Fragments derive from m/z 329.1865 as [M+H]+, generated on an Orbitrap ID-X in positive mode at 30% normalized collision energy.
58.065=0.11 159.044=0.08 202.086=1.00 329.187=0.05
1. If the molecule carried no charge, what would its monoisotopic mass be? 328.1787
2. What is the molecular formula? C19H24N2O3
3. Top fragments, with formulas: 202.086 C12H12NO2+; 159.044 C10H7O2+; 58.065 C3H8N+
4. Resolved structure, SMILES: C12(CCN(CC)CC1)OCCN2C(=O)c1oc2ccccc2c1C
